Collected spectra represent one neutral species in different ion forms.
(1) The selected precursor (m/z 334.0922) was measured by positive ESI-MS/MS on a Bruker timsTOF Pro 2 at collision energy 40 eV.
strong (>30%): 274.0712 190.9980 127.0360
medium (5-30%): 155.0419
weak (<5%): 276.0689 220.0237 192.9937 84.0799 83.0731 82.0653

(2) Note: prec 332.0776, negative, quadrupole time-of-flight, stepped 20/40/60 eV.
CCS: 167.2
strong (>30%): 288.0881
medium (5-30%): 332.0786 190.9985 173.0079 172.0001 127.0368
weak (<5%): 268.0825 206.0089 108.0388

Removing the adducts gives 333.0849 from 334.0922 as [M+H]+; 333.0849 from 332.0776 as [M-H]-.
Q: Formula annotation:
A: C14H17F2NO4S
Q: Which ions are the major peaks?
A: from the [M-H]- precursor, 288.0881 C13H16F2NO2S-, 190.9985 C7H5F2O2S-, 173.0079 C7H6FO2S-, 172.0001 C7H5FO2S-, 127.0368 C7H5F2-
Q: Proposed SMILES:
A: O=C(O)CC1CCCCN1S(=O)(=O)c1cccc(C(F)F)c1
